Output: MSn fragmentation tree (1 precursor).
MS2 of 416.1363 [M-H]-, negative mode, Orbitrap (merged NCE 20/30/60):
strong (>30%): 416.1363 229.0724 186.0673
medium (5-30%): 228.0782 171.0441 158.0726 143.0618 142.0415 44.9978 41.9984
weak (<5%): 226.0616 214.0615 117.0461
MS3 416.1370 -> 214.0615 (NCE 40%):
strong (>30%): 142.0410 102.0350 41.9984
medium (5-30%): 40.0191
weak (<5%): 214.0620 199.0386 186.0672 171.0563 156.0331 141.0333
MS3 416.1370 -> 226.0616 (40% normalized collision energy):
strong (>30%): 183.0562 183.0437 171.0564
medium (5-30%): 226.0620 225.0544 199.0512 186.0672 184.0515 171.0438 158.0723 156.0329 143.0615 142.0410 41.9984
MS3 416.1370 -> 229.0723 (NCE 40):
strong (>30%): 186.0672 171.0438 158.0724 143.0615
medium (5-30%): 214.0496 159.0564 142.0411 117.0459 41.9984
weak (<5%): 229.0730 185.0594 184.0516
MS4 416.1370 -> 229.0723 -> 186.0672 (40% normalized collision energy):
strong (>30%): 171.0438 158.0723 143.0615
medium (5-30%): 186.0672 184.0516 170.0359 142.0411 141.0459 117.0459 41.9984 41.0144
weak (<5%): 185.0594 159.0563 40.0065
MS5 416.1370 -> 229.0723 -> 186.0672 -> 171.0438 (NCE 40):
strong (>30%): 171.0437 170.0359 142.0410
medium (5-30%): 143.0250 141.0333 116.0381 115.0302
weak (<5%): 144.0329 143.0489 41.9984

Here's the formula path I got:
C22H18N5O4- -(C11H10N2O2)-> C11H8N3O2-
C22H18N5O4- -(C10H10N2O2)-> C12H8N3O2-
C22H18N5O4- -(C11H9NO2)-> C11H9N4O2- -(CHNO)-> C10H8N3O- -(CH3)-> C9H5N3O-
{"formula": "C22H19N5O4", "smiles": "CC1(c2cccc(-c3noc(CN4CCc5ccccc5C4=O)n3)c2)NC(=O)NC1=O"}
